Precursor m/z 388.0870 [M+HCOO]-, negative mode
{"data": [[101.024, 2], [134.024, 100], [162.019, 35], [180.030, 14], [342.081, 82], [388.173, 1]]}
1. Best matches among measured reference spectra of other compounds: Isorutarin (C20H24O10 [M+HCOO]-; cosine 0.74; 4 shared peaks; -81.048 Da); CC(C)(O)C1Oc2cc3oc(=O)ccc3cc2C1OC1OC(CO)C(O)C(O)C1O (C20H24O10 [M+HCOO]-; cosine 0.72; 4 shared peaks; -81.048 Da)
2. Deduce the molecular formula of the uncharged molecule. C14H17NO9
3. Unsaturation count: 7
4. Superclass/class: Carbohydrates and carbohydrate conjugates
5. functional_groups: lactam, alcohol, glycoside, benzene ring
6. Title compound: DIBOA beta-D-glucoside
7. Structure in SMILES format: O=C1C(OC2OC(CO)C(O)C(O)C2O)Oc2ccccc2N1O
8. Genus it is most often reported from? Acanthus
9. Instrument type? Orbitrap ID-X
10. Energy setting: NCE 15%
